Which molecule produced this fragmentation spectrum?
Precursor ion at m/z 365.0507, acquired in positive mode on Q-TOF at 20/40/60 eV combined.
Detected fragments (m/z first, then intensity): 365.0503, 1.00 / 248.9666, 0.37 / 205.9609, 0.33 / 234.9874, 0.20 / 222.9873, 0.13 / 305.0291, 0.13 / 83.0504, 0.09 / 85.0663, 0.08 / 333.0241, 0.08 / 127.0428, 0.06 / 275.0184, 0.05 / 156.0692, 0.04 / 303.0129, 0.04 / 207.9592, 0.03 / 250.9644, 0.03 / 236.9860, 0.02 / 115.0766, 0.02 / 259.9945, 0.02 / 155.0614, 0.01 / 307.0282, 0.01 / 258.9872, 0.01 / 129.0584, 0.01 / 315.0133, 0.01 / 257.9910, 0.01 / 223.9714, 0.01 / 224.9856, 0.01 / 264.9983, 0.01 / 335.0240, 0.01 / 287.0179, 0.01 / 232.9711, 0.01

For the [M+H]+ case the neutral comes to 365.0507 - 1.0073 = 364.0434 Da.
The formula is C16H17BrN2O3 (+3.2 ppm, RDBE 9).
Annotated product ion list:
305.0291 C14H14BrN2O+, loss of C2H4O2
248.9666 C10H6BrN2O+, loss of C6H12O2
234.9874 C10H8BrN2+, loss of C6H10O3
222.9873 C9H8BrN2+, loss of C7H10O3
205.9609 C9H5BrN+, loss of C7H13NO3
85.0663 C5H9O+, loss of C11H9BrN2O2
83.0504 C5H7O+, loss of C11H11BrN2O2
Cleaved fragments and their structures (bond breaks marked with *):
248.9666 *C(=O)Nc1nccc2cc(Br)ccc12
222.9873 *Nc1nccc2cc(Br)ccc12
205.9609 *c1nccc2cc(Br)ccc12
85.0663 *C(*)C1CCOC1
Answer: N-(6-bromoisoquinolin-1-yl)-2-methoxy-2-(oxolan-3-yl)acetamide; C16H17BrN2O3; COC(C(=O)Nc1nccc2cc(Br)ccc12)C1CCOC1
